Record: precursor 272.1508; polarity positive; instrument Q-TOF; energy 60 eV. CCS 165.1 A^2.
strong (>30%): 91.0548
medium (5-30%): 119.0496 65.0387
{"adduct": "[M+H]+", "formula": "C14H17N5O", "smiles": "Cc1ccc(C(=O)NC(C)c2nnnn2C2CC2)cc1"}
